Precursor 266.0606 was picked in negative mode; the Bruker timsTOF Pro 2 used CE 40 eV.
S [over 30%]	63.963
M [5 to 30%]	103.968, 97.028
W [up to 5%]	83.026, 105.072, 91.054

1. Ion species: [M-H]-
2. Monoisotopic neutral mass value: 267.0678
3. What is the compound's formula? C11H13N3O3S
4. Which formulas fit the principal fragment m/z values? 63.963 O2S-
5. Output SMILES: Cc1cccc(CS(=O)(=O)Nc2noc(C)n2)c1
